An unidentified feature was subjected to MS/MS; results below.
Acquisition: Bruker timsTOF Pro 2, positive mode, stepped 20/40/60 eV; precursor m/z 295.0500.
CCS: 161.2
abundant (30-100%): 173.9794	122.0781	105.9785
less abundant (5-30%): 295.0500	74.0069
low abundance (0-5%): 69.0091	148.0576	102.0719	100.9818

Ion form [M+H]+; neutral M computed as 295.0500 - 1.0073 = 294.0427.
Taking C9H12F2N4OS2 from the 69 candidates at 10 ppm (+2.3 ppm error, RDBE 5).
Main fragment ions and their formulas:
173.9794 C4H4N3OS2+, loss of C5H9F2N
122.0781 C5H10F2N+, loss of C4H3N3OS2
Spectrum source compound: CSc1nsc(NC(=O)N(CC(F)F)C2CC2)n1, C9H12F2N4OS2.
